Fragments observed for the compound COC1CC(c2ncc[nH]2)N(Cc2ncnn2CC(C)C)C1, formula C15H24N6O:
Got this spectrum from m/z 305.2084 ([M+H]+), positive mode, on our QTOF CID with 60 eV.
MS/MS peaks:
119.061 100% (C7H7N2+)
80.050 92% (C5H6N+)
95.061 79% (C5H7N2+)
107.061 23% (C6H7N2+)
121.076 12% (C7H9N2+)
112.076 12% (C6H10NO+)
78.035 12% (C5H4N+)
149.082 12% (C7H9N4+)
82.041 10% (C3H4N3+)
106.053 10% (C6H6N2+)
148.087 8% (C8H10N3+)
